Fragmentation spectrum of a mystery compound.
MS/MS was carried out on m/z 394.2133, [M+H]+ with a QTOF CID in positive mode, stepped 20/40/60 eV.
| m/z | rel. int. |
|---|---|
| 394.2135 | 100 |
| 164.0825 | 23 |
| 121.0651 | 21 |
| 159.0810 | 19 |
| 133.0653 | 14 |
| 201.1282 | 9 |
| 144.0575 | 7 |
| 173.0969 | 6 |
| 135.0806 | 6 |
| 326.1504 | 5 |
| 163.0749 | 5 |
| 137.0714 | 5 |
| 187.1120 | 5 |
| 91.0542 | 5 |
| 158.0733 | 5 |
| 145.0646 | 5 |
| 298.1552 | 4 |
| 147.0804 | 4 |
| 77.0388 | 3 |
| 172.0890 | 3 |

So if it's [M+H]+, the molecule itself is 394.2133 - 1.0073 = 393.2060 Da.
61 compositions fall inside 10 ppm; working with C23H27N3O3 (+2.0 ppm; RDBE 12).
Fragment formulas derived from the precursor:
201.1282 C14H17O+, loss of C9H11N3O2
164.0825 C8H10N3O+, loss of C15H18O2
159.0810 C11H11O+, loss of C12H17N3O2
133.0653 C9H9O+, loss of C14H19N3O2
121.0651 C8H9O+, loss of C15H19N3O2
Matched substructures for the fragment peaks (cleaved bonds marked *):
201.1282 *C1(c2ccc(OC)cc2)CC2(CCC2)C1
164.0825 *N1CCc2nn(C)c(=O)cc2C1
121.0651 *C(=O)C1(*)CC2(CCC2)C1
The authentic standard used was 6-[2-(4-methoxyphenyl)spiro[3.3]heptane-2-carbonyl]-2-methyl-2H,3H,5H,6H,7H,8H-pyrido[4,3-c]pyridazin-3-one, C23H27N3O3, SMILES COc1ccc(C2(C(=O)N3CCc4nn(C)c(=O)cc4C3)CC3(CCC3)C2)cc1.
